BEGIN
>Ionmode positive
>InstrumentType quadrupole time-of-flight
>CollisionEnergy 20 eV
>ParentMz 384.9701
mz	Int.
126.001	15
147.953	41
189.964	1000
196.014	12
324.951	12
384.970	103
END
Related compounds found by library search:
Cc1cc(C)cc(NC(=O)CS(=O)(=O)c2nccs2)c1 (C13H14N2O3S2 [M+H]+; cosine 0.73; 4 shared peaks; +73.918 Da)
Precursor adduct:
[M+H]+
Mass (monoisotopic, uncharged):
383.9617
What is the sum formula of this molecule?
C12H8ClF3N2O3S2
Report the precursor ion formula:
C12H9ClF3N2O3S2+
Q: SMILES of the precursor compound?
O=C(CS(=O)(=O)c1nccs1)Nc1c(Cl)cccc1C(F)(F)F
Best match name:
N-[2-chloro-6-(trifluoromethyl)phenyl]-2-(1,3-thiazole-2-sulfonyl)acetamide
